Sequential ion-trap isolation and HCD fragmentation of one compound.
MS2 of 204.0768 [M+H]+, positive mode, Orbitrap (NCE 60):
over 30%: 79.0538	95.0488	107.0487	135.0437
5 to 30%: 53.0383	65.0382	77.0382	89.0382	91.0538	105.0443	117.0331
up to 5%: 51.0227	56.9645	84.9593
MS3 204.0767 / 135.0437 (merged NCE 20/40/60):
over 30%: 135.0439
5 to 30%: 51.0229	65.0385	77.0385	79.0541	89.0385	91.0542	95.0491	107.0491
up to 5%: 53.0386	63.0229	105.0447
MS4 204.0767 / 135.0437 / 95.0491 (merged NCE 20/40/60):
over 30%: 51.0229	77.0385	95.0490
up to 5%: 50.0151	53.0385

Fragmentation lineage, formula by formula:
C10H10N3O2+, minus C2H3N3 gives C8H7O2+, minus C2O gives C6H7O+
Q: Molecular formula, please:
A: C10H9N3O2
Q: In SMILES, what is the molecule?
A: C(=O)(O)c1cccc(Cn2ccnn2)c1
